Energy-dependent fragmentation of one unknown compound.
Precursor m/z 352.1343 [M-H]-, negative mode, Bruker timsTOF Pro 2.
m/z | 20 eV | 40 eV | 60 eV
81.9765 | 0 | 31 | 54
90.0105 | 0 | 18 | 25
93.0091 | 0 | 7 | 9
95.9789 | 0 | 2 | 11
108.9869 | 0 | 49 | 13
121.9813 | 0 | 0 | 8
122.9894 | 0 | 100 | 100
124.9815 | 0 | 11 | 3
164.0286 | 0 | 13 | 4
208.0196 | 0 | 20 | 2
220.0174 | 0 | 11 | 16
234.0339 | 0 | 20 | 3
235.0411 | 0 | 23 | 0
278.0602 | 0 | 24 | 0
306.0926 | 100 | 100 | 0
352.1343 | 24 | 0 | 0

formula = C16H23N3O4S
smiles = CCOC(=O)Nc1scnc1C(=O)NC1C(C)C(OC)C12CCC2
